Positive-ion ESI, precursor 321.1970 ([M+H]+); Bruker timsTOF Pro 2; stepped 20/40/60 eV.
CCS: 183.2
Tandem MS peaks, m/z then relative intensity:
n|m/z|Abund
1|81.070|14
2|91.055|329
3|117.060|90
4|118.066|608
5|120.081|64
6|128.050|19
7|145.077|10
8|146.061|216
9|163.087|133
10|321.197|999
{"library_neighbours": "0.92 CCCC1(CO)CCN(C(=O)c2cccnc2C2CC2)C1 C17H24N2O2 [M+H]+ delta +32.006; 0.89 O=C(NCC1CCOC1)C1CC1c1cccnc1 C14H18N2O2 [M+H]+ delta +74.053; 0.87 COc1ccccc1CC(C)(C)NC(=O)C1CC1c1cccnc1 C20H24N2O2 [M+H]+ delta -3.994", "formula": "C21H24N2O", "precursor_ion": "C21H25N2O+", "rdbe": "11", "smiles": "O=C(NC1CCCC1Cc1ccccc1)C1CC1c1cccnc1"}
